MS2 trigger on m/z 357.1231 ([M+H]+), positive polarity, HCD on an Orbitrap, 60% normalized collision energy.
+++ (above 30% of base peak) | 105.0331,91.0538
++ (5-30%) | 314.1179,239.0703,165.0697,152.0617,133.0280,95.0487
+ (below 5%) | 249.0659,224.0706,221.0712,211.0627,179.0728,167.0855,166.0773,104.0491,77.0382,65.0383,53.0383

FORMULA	C22H16N2O3
SMILES	O=C(OCc1ccccc1)c1cccc(-c2nnc(-c3ccccc3)o2)c1
NAME	benzyl 3-(5-phenyl-1,3,4-oxadiazol-2-yl)benzoate
